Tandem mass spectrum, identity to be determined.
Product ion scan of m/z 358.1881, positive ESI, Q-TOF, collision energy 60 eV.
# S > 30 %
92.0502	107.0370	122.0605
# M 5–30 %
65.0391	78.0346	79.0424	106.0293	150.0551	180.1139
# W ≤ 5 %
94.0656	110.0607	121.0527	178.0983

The [M+H]+ assignment implies a neutral mass of 358.1881 - 1.0073 = 357.1808 Da.
Mass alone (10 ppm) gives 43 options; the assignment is C18H23N5O3, error +2.1 ppm, RDBE 10.
The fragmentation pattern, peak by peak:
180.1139 C9H14N3O+, loss of C9H10N2O2
178.0983 C9H12N3O+, loss of C9H12N2O2
150.0551 C8H8NO2+, loss of C10H16N4O
122.0605 C7H8NO+, loss of C11H16N4O2
110.0607 C6H8NO+, loss of C12H16N4O2
106.0293 C6H4NO+, loss of C12H20N4O2
92.0502 C6H6N+, loss of C12H18N4O3
79.0424 C5H5N+, loss of C13H19N4O3
78.0346 C5H4N+, loss of C13H20N4O3
Each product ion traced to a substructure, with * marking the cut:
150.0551 *C(=O)c1cncc(OC)c1C
122.0605 *c1cncc(OC)c1C
92.0502 *c1cncc(*)c1C
Taken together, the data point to COc1cncc(C(=O)N2CCC(c3cc(O)nc(N(C)C)n3)C2)c1C (C18H23N5O3).
Without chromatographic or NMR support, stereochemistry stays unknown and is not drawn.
